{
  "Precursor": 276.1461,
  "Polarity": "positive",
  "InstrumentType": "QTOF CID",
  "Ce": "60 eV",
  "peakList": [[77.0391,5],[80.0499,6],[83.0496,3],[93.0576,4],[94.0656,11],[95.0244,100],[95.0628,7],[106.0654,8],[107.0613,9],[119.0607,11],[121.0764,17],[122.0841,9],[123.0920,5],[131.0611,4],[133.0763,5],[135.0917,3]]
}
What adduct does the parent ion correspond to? [M+H]+. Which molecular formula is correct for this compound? C13H17N5O2. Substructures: amide; pyrazole. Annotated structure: c1cnn(C)c1C1OCCC1CNC(=O)c1cc[nH]n1.
